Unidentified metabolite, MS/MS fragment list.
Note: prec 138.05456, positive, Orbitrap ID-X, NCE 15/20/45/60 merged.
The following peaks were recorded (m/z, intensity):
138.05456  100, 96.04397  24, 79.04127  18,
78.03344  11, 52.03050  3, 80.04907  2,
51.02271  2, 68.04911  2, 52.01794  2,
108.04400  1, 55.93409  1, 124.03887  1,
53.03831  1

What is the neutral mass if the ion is [M+H]+? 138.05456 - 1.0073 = 137.0473 Da.
Within 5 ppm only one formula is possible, C7H7NO2, with an error of -2.9 ppm and RDBE 5.
Formulas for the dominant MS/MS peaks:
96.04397 C5H6NO+, loss of C2H2O
79.04127 C5H5N+, loss of C2H3O2
78.03344 C5H4N+, loss of C2H4O2
Observed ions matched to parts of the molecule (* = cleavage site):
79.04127 *c1cccnc1
78.03344 *c1cccnc1
Identification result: Methyl nicotinate (C7H7NO2) with SMILES COC(=O)c1cccnc1.
Natural-product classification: Alkaloids; Nicotinic acid alkaloids
